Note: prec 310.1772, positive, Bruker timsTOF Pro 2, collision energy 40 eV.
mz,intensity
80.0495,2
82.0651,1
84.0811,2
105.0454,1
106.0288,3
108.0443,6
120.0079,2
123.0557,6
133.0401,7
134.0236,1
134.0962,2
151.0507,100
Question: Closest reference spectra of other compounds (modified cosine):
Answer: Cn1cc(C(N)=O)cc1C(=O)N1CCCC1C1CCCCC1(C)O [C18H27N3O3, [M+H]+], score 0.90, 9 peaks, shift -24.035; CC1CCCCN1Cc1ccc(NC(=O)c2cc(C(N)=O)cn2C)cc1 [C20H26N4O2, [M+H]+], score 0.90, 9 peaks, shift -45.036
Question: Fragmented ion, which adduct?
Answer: [M+H]+
Question: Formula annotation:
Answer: C15H23N3O4
Question: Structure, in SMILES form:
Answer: COCC1CN(C(=O)c2cc(C(N)=O)cn2C)CC(C)(C)O1
